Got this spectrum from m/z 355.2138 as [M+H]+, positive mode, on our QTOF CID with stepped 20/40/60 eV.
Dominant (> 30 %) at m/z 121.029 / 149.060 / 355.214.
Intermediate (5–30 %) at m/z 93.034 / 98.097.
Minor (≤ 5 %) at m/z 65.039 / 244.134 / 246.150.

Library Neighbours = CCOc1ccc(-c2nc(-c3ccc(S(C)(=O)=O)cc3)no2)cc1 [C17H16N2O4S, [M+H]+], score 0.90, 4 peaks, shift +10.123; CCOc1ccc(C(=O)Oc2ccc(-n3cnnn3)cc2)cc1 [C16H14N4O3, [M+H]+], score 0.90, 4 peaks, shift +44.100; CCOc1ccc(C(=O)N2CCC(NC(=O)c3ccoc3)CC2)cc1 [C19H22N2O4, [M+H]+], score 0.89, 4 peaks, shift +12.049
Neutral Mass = 354.2056
Formula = C20H26N4O2
Name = N-(azepan-4-yl)-4-ethoxy-N-[(pyrimidin-5-yl)methyl]benzamide
Smiles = CCOc1ccc(C(=O)N(Cc2cncnc2)C2CCCNCC2)cc1
